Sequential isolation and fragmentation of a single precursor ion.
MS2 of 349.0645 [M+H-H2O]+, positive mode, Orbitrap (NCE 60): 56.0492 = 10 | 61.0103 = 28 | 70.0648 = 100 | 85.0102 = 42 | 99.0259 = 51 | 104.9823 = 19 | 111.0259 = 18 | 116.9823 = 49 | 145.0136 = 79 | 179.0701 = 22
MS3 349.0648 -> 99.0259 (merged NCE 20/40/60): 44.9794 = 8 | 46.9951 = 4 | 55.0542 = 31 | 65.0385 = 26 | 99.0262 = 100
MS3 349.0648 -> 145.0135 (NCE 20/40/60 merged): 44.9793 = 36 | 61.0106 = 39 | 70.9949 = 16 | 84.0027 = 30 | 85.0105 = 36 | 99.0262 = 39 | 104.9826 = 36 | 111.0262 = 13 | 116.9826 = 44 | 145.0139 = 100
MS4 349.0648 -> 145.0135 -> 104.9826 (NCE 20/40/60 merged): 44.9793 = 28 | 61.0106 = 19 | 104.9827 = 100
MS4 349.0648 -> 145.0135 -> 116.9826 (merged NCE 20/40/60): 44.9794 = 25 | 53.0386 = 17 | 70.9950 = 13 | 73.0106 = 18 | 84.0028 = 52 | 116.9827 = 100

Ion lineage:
C14H16F3N2OS2+ -(C9H9F3N2OS)-> C5H7S+
C14H16F3N2OS2+ -(C8H7F3N2O)-> C6H9S2+ -(C3H4)-> C3H5S2+
C14H16F3N2OS2+ -(C8H7F3N2O)-> C6H9S2+ -(C2H4)-> C4H5S2+
Formula	C14H17F3N2O2S2
Smiles	O=C(NCC1(O)CSCCSC1)Nc1ccc(C(F)(F)F)cc1
